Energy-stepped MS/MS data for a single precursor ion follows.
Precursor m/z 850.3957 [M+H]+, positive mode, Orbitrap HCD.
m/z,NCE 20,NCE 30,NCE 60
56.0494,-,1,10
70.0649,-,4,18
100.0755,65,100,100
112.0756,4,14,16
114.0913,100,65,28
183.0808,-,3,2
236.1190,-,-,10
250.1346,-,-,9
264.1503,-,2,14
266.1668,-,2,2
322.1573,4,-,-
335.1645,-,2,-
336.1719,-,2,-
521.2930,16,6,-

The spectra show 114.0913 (C6H12NO+) as the strongest signal at low energy, with 100.0755 (C5H10NO+) taking its place at high energy.
Assigned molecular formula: C46H55N7O7S. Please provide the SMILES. Cc1nn(C)c(COc2ccc(N3CCN(S(=O)(=O)N(C)C)CC3)cc2)c1-c1cccc2c(CCCOc3cccc4ccccc34)c(C(=O)O)n(CCN3CCOCC3)c12.
